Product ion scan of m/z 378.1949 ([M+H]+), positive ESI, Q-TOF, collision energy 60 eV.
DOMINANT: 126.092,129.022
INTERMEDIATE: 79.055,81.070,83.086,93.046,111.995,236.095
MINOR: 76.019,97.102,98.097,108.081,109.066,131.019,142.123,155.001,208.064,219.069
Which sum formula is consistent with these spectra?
C20H28ClN3O2
Fragmentation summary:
236.095 C12H15ClN3+; 129.022 C5H6ClN2+; 126.092 C7H12NO+; 111.995 C5H3ClN+; 93.046 C5H5N2+; 83.086 C6H11+; 81.070 C6H9+; 79.055 C6H7+
Which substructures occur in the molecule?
amide; pyridine; aryl chloride
Elucidated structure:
O=C(CC1CCCCC1)NC1CCC(C(=O)Nc2ncccc2Cl)CC1
